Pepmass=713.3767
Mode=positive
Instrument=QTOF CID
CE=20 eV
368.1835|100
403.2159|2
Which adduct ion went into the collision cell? [2M+Na]+
Top-ranked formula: C20H27NO4
Top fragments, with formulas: 368.1835 C20H27NNaO4+
